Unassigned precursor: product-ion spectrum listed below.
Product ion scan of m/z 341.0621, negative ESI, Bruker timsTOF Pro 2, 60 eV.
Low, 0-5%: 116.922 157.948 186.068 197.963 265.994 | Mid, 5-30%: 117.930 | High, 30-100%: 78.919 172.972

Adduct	[M-H]-
Formula	C13H19BrN4O2
Groups	amide; tertiary amine; morpholine; pyrrolidine; pyrazole; aryl bromide
Smiles	CCc1n[nH]c(C(=O)N2CC3OCCN(C)C3C2)c1Br
